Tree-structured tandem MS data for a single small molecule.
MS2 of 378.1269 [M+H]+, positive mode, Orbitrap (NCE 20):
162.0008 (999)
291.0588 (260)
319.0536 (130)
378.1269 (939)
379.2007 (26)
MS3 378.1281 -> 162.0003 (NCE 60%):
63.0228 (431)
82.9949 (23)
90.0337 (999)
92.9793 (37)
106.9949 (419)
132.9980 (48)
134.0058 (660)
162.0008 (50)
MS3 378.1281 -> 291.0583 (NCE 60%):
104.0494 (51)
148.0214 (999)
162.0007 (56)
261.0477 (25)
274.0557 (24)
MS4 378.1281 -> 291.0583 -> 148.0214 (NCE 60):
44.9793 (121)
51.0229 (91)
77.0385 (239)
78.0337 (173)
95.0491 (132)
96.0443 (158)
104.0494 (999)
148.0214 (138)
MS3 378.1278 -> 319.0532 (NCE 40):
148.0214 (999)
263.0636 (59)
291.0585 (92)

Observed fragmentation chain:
C21H20N3O2S+ -(C13H16N2O)-> C8H4NOS+
C21H20N3O2S+ -(C4H9NO)-> C17H11N2OS+
C21H20N3O2S+ -(C3H9N)-> C18H11N2O2S+
{"formula": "C21H19N3O2S", "smiles": "C(=O)(Cn1cc(C(=O)c2cc3cccnc3s2)c2ccccc21)NC(C)C"}
